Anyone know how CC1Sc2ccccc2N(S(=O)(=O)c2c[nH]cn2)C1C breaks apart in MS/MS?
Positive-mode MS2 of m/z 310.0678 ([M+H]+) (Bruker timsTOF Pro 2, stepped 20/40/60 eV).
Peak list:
- > 30 %: 164.0533 [C9H10NS+]	179.0769 [C10H13NS+]
- 5–30 %: 130.0654	131.0731	146.0968 [C10H12N+]	149.0297 [C8H7NS+]	150.0373 [C8H8NS+]
- ≤ 5 %: 104.0499	109.0111 [C6H5S+]	136.0219 [C7H6NS+]
